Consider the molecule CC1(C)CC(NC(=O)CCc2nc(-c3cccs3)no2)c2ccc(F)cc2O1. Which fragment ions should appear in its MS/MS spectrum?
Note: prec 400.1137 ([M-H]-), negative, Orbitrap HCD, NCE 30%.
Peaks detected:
ms2 <- data.frame(peak_mz = c(41.998, 138.035, 177.071, 192.046, 222.033, 301.044, 316.096, 344.050),
  ab = c(535, 853, 240, 527, 145, 538, 99, 999))
